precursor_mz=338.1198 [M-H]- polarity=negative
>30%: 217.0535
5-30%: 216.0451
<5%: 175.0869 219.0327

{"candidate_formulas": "C20H18FNO3 (0.0 ppm), C13H26NO5PS (+0.4 ppm), C18H20F3NS (+0.7 ppm), C15H21F4NOS (-2.7 ppm), C15H18F5NO2 (+3.9 ppm); 29 CHNOPSFCl formulas within 5 ppm", "formula": "C20H18FNO3", "name": "5-[(3,4-dimethylphenoxy)methyl]-N-(4-fluorophenyl)furan-2-carboxamide", "smiles": "Cc1ccc(OCc2ccc(C(=O)Nc3ccc(F)cc3)o2)cc1C", "instrument": "Orbitrap ID-X", "collision_energy": "30% (normalized)"}
